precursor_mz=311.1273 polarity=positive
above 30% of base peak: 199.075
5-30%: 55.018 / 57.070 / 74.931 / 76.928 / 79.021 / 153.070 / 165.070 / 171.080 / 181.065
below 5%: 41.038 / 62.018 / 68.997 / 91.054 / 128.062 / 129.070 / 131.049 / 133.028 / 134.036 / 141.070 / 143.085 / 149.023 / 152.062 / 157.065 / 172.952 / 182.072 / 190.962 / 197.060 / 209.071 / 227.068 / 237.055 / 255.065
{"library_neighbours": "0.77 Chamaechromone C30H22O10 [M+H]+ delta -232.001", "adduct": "[M+H]+", "neutral_mass": "310.1205", "candidate_formulas": "C9H16F2N6O4 (-0.3 ppm), C11H22N2O6S (+0.5 ppm), C19H18O4 (-1.6 ppm), C10H20FN4O4P (-1.9 ppm), C10H12F2N10 (-4.6 ppm); 24 CHNOPSFCl formulas within 5 ppm", "formula": "C19H18O4", "diagnostic_ions": "57.070 = butyl cation", "smiles": "CCCCOc1ccc(-c2cc3ccc(O)cc3oc2=O)cc1", "instrument": "Orbitrap ID-X", "collision_energy": "60% (normalized)"}
